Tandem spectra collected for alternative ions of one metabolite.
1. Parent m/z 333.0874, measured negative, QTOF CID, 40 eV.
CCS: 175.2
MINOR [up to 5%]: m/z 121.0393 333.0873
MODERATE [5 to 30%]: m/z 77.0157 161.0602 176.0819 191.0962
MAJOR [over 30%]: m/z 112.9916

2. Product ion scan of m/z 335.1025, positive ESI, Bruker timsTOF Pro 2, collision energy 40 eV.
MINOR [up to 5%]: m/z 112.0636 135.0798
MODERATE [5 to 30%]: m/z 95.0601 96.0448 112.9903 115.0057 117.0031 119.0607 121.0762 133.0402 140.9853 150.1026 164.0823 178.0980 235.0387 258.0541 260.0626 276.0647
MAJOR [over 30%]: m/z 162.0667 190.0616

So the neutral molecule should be 334.0947 from 333.0874 as [M-H]-, 334.0952 from 335.1025 as [M+H]+.
formula: C14H15ClN6O2
fragments: from the [M-H]- precursor, 176.0819 C9H10N3O-; 121.0393 C6H5N2O-; 112.9916 C4H2ClN2-
smiles: CN1C(=O)CC(NC(=O)c2ncncc2Cl)C1c1ccnn1C
